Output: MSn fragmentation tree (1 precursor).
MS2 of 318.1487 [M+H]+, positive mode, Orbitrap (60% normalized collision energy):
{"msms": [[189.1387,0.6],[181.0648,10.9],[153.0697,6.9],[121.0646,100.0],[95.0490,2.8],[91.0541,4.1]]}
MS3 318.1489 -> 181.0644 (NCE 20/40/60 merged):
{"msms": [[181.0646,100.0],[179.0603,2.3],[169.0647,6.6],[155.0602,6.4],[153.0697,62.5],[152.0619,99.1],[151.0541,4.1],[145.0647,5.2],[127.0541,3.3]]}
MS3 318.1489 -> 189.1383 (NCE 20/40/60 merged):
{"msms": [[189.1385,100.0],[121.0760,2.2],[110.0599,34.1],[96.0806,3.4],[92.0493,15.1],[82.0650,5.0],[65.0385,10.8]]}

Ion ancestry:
C21H20NO2+ -(C8H11NO)-> C13H9O+
Question: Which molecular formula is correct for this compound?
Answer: C21H19NO2
Question: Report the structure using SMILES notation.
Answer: COc1ccc(CNC(=O)c2ccccc2-c2ccccc2)cc1
